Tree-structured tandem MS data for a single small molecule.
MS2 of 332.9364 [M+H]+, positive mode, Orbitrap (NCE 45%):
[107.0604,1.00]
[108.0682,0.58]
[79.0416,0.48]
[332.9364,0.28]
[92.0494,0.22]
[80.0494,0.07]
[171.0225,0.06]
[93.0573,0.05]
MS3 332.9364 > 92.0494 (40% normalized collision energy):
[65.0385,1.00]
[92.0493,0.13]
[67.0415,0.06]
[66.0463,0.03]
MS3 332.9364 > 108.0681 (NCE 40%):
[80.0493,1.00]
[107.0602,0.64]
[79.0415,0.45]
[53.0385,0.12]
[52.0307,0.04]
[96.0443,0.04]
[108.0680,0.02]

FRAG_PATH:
C10H10BrN2O2S2+ -(C4H4BrNO2S2)-> C6H6N+
C10H10BrN2O2S2+ -(C4H2BrO2S2)-> C6H8N2+
{"formula": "C10H9BrN2O2S2", "name": "5-bromo-N-(3-pyridinylmethyl)-2-thiophenesulfonamide", "smiles": "O=S(=O)(NCc1cccnc1)c1ccc(Br)s1"}
